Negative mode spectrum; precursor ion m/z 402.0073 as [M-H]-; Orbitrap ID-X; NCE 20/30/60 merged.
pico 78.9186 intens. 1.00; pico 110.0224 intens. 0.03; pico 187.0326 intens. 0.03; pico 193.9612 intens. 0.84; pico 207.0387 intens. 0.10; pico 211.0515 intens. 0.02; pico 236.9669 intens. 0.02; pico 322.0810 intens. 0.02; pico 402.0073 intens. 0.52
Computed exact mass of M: 403.0143
Give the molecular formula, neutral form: C15H13BrF3N3O2
What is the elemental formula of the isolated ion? C15H12BrF3N3O2-
Annotate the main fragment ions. 207.0387 C7H6F3N2O2-, 193.9612 C8H5BrN-, 78.9186 Br-
Rings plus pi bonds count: 9
Moieties: amide; lactam; benzene ring; indole; trifluoromethyl; aryl bromide
Please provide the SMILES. c1ccc2[nH]c(C(=O)NC3CCN(CC(F)(F)F)C3=O)c(Br)c2c1
